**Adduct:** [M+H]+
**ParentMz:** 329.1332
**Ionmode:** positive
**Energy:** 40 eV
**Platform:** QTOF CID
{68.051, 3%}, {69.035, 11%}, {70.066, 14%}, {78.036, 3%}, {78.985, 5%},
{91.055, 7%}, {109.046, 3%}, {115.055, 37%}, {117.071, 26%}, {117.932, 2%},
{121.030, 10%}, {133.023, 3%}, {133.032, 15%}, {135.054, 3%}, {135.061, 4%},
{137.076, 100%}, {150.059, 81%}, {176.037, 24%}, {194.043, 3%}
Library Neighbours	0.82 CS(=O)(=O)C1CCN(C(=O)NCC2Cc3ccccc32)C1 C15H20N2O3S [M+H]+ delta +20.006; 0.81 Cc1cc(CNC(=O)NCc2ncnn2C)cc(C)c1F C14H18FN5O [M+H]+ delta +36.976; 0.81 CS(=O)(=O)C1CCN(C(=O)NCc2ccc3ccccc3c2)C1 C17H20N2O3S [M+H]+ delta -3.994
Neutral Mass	328.1257
Candidate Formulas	C15H21FN2O3S (+0.7 ppm), C11H20N8S2 (+2.1 ppm), C13H21ClN6S (+6.8 ppm); 58 CHNOPSFCl formulas within 10 ppm
Formula	C15H21FN2O3S
Precursor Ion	C15H22FN2O3S+
Name	N-[1-(3-fluoro-4-methylphenyl)ethyl]-3-methanesulfonylpyrrolidine-1-carboxamide
Smiles	c1cc(C)c(F)cc1C(C)NC(=O)N1CCC(S(C)(=O)=O)C1
